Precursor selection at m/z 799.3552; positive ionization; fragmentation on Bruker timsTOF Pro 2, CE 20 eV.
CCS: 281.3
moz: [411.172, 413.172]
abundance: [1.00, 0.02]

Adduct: [2M+Na]+
Formula: C21H28N2O3S
